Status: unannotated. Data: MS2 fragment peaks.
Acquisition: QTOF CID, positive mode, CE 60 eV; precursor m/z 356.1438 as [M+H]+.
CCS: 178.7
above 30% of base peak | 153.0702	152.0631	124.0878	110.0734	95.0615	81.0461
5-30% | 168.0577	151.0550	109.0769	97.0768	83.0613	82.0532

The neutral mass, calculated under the [M+H]+ assumption, is 356.1438 - 1.0073 = 355.1365 Da.
72 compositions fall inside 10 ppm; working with C19H21N3O2S (+3.0 ppm; RDBE 11).
Fragment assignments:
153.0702 C12H9+, loss of C7H13N3O2S
152.0631 C12H8+, loss of C7H14N3O2S
124.0878 C6H10N3+, loss of C13H12O2S
95.0615 C5H7N2+, loss of C14H15NO2S
81.0461 C4H5N2+, loss of C15H17NO2S
Which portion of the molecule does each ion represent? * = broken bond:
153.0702 *c1ccccc1-c1ccccc1
152.0631 *c1ccccc1-c1ccccc1
95.0615 *c1ccnn1CC
Confirmed: CCn1nccc1CN(C)S(=O)(=O)c1ccccc1-c1ccccc1 (C19H21N3O2S).
